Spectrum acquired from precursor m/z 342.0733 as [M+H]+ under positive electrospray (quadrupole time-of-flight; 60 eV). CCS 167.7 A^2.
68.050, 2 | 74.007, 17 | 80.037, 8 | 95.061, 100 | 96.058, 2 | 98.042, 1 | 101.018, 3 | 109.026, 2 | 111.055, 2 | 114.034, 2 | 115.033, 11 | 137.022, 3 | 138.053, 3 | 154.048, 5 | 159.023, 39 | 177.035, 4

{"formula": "C11H14F3N3O4S", "smiles": "Cc1nc(S(=O)(=O)N2CC(C(=O)O)C(C(F)(F)F)C2)cn1C"}
